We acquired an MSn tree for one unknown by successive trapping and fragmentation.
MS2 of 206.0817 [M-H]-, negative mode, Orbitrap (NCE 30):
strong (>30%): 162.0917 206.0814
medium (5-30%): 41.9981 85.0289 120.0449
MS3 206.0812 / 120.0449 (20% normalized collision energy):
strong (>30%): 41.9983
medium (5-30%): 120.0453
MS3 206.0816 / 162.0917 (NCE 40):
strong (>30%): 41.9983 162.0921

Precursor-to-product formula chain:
C11H12NO3-, minus C4H6O2 gives C7H6NO-
C11H12NO3-, minus CO2 gives C10H12NO-
FORMULA	C11H13NO3
NAME	N-benzoyl-2-methylalanine
SMILES	CC(C)(NC(=O)c1ccccc1)C(=O)O
